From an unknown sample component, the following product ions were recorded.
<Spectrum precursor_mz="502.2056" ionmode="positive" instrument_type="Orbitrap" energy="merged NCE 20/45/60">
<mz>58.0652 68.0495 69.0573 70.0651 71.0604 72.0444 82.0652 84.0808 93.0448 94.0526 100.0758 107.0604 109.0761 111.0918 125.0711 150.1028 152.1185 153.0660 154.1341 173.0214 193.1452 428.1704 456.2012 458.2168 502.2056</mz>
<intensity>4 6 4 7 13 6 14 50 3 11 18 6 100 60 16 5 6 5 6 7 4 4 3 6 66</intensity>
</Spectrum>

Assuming [M+H]+, subtracting the adduct gives 502.2056 - 1.0073 = 501.1983 Da for the neutral.
Mass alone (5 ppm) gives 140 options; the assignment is C25H26F3N5O3, error -0.9 ppm, RDBE 14.
Formulas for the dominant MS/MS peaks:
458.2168 C24H27F3N5O+, loss of carbon dioxide (CO2)
456.2012 C24H25F3N5O+, loss of formic acid (or H2O + CO) (CH2O2)
428.1704 C22H21F3N5O+, loss of C3H6O2 (methyl acetate or propionic acid)
193.1452 C10H17N4+, loss of C15H10F3NO3
173.0214 C8H4F3O+, loss of C17H23N5O2
152.1185 C8H14N3+, loss of C17H13F3N2O3
150.1028 C8H12N3+, loss of C17H15F3N2O3
Note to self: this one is CN(C)c1nc(Cc2ccc(NC(=O)c3ccc(C(F)(F)F)cc3)cc2)nc(N(C)C)c1CC(=O)O, C25H26F3N5O3.
Chemical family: Anilides
